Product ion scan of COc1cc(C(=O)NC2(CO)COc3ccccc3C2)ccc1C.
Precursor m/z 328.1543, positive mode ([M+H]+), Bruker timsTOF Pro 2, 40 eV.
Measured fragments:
149.060 : 100 = C9H9O2+
148.076 : 2 = C9H10NO+
145.065 : 9 = C10H9O+
133.065 : 4 = C9H9O+
123.081 : 3 = C8H11O+
121.065 : 31 = C8H9O+
117.070 : 3 = C9H9+
115.055 : 2 = C9H7+
107.049 : 5 = C7H7O+
106.042 : 3 = C7H6O+
105.071 : 3 = C8H9+
93.071 : 2 = C7H9+
91.055 : 27 = C7H7+
77.039 : 6 = C6H5+
